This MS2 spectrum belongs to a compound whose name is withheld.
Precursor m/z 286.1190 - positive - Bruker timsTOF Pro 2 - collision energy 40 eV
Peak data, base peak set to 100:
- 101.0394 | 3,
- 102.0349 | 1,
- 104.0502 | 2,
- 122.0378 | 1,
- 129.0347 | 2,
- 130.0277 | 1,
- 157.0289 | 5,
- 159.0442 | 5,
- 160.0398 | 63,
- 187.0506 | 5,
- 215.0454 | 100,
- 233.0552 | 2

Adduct [M+H]+ -> M = 286.1190 - 1.0073 = 285.1117 Da
Neutral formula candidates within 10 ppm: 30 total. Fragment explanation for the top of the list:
C8H15N9OS -1.1 ppm, 99%
C15H15N3O3 +1.3 ppm, 99%
C9H16N7O2P +5.0 ppm, 99%
Coverage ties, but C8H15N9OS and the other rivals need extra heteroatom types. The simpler C15H15N3O3 is right (+1.3 ppm; RDBE 10).
Diagnostic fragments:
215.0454 C11H7N2O3+, loss of pyrrolidine (C4H9N)
187.0506 C10H7N2O2+, loss of C5H9NO
Here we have 3-(1,3-dioxaindan-5-yl)-5-(pyrrolidine-1-carbonyl)-1H-pyrazole, C15H15N3O3, whose SMILES is O=C(c1cc(-c2ccc3c(c2)OCO3)n[nH]1)N1CCCC1.
